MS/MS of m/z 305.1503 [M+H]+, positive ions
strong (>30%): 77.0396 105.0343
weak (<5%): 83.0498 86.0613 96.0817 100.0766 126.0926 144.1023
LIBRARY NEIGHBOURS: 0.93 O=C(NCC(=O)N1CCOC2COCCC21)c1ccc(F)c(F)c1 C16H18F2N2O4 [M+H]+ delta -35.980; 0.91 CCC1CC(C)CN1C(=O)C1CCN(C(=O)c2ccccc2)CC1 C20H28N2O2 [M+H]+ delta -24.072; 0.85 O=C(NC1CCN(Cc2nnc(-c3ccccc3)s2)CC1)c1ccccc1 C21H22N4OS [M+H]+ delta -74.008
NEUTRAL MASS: 304.1423
CANDIDATE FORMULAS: C9H20N8O2S (+0.1 ppm), C9H17F5N6 (-1.5 ppm), C16H20N2O4 (+2.4 ppm), C7H19F3N8S (+8.1 ppm); 29 CHNOPSFCl formulas within 10 ppm
FORMULA: C16H20N2O4
PRECURSOR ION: C16H21N2O4+
FRAGMENTS: 144.1023 C7H14NO2+; 105.0343 C7H5O+; 100.0766 C5H10NO+; 77.0396 C6H5+
RDBE: 8
SMILES: O=C(NCC(=O)N1CCOC2COCCC21)c1ccccc1
NAME: rac-N-{2-[(4aR,8aR)-octahydropyrano[3,4-b][1,4]oxazin-1-yl]-2-oxoethyl}benzamide
INSTRUMENT: Bruker timsTOF Pro 2
COLLISION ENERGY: 60 eV
CCS: 174.2
